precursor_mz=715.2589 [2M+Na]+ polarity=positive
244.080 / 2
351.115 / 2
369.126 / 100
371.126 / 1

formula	C18H22N2O3S
instrument	Bruker timsTOF Pro 2
collision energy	20/40/60 eV combined
ccs	264.7
